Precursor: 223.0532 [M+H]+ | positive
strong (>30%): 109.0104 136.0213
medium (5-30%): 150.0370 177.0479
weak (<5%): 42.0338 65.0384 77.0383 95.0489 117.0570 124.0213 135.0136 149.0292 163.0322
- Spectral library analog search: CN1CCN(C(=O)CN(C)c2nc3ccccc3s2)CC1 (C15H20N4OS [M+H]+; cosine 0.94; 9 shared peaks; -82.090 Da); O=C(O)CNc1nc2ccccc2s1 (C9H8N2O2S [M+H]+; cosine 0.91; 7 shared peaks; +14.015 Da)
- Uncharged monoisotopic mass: 222.0463
- What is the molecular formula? C10H10N2O2S
- Write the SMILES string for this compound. CN(CC(=O)O)c1nc2ccccc2s1
- Which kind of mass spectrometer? Orbitrap ID-X
- Which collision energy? NCE 60
